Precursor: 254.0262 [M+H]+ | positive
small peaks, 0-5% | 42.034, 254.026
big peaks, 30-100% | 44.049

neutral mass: 253.0189
candidate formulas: C9H8ClN5S (+0.1 ppm), C6H11N3O4S2 (-0.7 ppm), C6H9ClFN5OS (-4.4 ppm), C6H6ClF2N5O2 (+4.4 ppm); 12 CHNOPSFCl formulas within 5 ppm
formula: C9H8ClN5S
groups: aniline nitrogen, guanidine, benzene ring, aryl chloride
smiles: Clc1ccc2nsnc2c1NC1=NCCN1
name: tizanidine
instrument: Orbitrap ID-X
collision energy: 60% (normalized)
